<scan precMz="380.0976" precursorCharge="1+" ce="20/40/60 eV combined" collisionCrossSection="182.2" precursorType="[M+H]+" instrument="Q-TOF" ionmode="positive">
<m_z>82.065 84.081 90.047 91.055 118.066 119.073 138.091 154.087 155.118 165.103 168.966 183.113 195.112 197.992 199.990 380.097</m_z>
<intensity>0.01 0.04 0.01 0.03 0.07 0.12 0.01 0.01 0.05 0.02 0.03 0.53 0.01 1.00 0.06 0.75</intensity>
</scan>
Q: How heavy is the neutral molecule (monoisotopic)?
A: 379.0895
Q: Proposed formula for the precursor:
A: C17H23BrN3O2+
Q: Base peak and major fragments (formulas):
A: 197.992 C8H9BrN+, 183.113 C9H15N2O2+, 119.073 C8H9N+
Q: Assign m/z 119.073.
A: C8H9N+
Q: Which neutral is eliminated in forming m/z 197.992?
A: C9H14N2O2
Q: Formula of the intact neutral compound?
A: C17H22BrN3O2
Q: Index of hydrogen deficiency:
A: 8
Q: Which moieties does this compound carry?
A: amide, lactam, primary amine, benzene ring, pyrrolidine, aryl bromide
Q: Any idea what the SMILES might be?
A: Cc1cc(N2CC(C(=O)N3CCC(CN)C3)CC2=O)ccc1Br
Q: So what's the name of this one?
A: 4-[3-(aminomethyl)pyrrolidine-1-carbonyl]-1-(4-bromo-3-methylphenyl)pyrrolidin-2-one
